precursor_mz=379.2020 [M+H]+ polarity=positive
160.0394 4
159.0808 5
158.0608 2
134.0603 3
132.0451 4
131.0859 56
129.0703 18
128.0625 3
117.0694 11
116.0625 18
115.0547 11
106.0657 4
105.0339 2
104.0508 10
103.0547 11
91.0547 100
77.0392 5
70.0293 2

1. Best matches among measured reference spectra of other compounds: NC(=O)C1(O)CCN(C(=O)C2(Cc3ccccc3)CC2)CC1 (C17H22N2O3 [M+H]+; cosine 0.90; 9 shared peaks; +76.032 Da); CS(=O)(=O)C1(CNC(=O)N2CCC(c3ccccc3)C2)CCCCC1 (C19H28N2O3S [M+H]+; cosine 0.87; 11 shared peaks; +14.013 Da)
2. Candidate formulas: C23H26N2O3 (+1.0 ppm), C15H30N4O5S (+2.7 ppm), C21H31O4P (-3.4 ppm), C18H26F4N2O2 (+4.4 ppm), C12H28F2N4O7 (+5.6 ppm); 63 CHNOPSFCl formulas within 10 ppm
3. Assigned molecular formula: C23H26N2O3
4. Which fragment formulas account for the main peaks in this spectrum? 131.0859 C10H11+; 129.0703 C10H9+; 116.0625 C9H8+; 115.0547 C9H7+; 91.0547 C7H7+
5. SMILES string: Cc1c(NC(=O)C2(Cc3ccccc3)CC2)cccc1C(=O)N1CCOCC1
6. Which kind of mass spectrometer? Bruker timsTOF Pro 2
7. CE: 60 eV
8. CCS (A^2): 196.5
